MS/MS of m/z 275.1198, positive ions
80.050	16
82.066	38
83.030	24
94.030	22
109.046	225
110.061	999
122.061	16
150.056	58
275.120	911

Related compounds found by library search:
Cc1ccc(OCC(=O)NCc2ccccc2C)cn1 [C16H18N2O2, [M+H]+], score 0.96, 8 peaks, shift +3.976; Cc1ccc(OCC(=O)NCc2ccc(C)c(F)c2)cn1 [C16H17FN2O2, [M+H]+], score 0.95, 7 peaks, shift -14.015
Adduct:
[M+H]+
Molecule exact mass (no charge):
274.1118
Molecular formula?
C15H15FN2O2
Please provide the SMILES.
Cc1ccc(OCC(=O)NCc2ccccc2F)cn1
Name:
N-[(2-fluorophenyl)methyl]-2-[(6-methylpyridin-3-yl)oxy]acetamide
Which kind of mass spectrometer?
Bruker timsTOF Pro 2
Collision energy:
20/40/60 eV combined
Collision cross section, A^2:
163.4
